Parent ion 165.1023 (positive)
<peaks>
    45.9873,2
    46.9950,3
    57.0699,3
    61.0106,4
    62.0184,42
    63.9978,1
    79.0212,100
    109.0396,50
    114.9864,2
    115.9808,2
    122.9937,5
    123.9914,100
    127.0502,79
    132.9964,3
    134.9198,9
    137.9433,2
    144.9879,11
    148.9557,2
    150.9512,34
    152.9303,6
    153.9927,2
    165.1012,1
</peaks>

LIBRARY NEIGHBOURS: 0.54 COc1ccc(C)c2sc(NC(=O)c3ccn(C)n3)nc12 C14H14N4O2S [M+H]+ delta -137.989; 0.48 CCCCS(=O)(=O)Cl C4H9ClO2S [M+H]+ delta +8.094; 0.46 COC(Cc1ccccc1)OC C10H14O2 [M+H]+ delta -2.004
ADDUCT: [M+H-H2O]+
CANDIDATE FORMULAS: C9H14N2O2 (+0.3 ppm)
FORMULA: C9H14N2O2
PRECURSOR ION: C9H13N2O+
NAME: 1-(butan-2-yl)-5-methyl-1H-pyrazole-3-carboxylic acid
SMILES: CCC(C)n1nc(C(=O)O)cc1C
INSTRUMENT: Orbitrap ID-X
COLLISION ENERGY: NCE 20%
